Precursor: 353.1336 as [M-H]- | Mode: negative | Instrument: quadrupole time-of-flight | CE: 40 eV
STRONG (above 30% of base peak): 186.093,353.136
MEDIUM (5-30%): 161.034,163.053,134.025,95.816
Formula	C17H23FN2O3S
Smiles	CS(=O)(=O)NC1CCN(C(=O)C2(c3ccccc3F)CCCC2)C1
Name	N-{1-[1-(2-fluorophenyl)cyclopentanecarbonyl]pyrrolidin-3-yl}methanesulfonamide
